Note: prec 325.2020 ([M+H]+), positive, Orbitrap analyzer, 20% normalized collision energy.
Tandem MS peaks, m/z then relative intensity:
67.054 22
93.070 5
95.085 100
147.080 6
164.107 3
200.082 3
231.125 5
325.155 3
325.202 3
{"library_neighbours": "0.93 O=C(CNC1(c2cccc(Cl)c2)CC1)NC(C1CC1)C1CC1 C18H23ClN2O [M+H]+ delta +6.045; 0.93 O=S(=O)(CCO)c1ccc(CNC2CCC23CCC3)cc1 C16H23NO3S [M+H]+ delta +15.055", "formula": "C19H24N4O", "fragments": "231.125 C12H15N4O+, 95.085 C7H11+, 93.070 C7H9+, 67.054 C5H7+", "smiles": "Cc1cn(-c2ccccc2)nc1NC(=O)N(C)C(C1CC1)C1CC1"}
